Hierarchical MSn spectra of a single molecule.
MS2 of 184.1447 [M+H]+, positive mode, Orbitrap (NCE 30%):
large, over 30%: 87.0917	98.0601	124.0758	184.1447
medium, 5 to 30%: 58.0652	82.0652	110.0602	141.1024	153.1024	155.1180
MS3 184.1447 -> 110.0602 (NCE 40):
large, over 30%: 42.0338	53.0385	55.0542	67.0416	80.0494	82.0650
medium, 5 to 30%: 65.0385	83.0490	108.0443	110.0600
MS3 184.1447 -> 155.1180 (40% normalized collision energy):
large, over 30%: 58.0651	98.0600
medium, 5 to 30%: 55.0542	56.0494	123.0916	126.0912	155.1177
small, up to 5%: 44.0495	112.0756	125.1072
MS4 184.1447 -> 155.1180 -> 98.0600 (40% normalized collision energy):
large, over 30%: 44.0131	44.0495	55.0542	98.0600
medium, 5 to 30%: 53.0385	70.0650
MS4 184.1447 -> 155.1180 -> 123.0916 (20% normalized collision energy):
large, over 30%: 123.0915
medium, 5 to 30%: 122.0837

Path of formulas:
C9H18N3O+ -(C3H10N2)-> C6H8NO+
C9H18N3O+ -(CH3N)-> C8H15N2O+ -(C3H7N)-> C5H8NO+
C9H18N3O+ -(CH3N)-> C8H15N2O+ -(CH4O)-> C7H11N2+
Formula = C9H17N3O
Smiles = CN1CCNC(=O)C12CCNCC2
